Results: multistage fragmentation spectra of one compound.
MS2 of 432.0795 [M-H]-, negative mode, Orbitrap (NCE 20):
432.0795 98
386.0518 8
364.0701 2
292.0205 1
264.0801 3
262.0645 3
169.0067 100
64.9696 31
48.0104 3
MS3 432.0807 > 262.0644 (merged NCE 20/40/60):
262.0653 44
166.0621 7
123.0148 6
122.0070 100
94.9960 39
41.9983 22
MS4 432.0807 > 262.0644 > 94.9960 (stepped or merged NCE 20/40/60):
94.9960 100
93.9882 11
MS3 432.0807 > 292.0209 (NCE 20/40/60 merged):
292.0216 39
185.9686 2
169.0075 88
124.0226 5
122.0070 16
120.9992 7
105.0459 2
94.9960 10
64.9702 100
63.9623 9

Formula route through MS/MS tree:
C18H18N5O4S2- -(C6H8N2O2)-> C12H10N3O2S2-
{"formula": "C18H19N5O4S2", "name": "2-METHYL-N-[(PYRIDIN-3-YL)METHYL]-5-[5-(PYRROLIDINE-1-CARBONYL)-1,3,4-OXADIAZOL-2-YL]THIOPHENE-3-SULFONAMIDE", "smiles": "Cc1sc(-c2nnc(C(=O)N3CCCC3)o2)cc1S(=O)(=O)NCc1cccnc1"}
